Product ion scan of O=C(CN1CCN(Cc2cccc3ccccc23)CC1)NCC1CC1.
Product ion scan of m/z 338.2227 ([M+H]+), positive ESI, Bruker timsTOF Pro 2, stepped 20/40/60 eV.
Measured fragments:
- intense (>30%): 141.070 [C11H9+]
- moderate (5-30%): 115.055; 196.145 [C10H18N3O+]; 338.223 [C21H28N3O+]
- faint (<5%): 97.076 [C5H9N2+]
CCS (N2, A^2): 183.3
